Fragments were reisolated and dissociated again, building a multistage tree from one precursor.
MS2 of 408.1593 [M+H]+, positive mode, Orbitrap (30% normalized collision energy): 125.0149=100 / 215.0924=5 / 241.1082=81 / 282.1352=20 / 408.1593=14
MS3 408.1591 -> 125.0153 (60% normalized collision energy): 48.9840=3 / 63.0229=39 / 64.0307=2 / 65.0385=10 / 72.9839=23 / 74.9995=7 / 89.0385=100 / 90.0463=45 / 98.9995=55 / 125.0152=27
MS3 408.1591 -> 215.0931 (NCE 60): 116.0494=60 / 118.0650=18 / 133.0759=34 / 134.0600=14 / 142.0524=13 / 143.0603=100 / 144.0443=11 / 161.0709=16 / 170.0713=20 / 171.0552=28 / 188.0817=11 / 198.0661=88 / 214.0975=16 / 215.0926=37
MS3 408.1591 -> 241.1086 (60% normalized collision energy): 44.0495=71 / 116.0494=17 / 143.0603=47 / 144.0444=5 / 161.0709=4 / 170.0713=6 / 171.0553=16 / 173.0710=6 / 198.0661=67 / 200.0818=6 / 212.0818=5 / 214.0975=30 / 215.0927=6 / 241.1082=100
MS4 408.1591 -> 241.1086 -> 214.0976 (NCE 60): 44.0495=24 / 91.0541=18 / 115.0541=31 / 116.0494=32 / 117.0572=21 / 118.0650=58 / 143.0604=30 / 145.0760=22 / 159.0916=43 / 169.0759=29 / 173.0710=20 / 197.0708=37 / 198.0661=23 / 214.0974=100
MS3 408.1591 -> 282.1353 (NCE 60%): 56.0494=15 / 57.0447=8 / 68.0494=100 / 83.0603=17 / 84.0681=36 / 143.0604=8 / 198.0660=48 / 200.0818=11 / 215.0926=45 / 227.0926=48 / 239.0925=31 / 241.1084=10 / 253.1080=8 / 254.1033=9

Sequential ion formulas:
C22H23ClN5O+ -(C15H17N5O)-> C7H6Cl+
C22H23ClN5O+ -(C11H12ClN)-> C11H11N4O+
C22H23ClN5O+ -(C9H10ClN)-> C13H13N4O+ -(CHN)-> C12H12N3O+
C22H23ClN5O+ -(C7H7Cl)-> C15H16N5O+
Molecular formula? C22H22ClN5O. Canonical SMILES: Cc1cc(C)c2c(n1)oc1c(N3CCN(Cc4ccc(Cl)cc4)CC3)ncnc12.
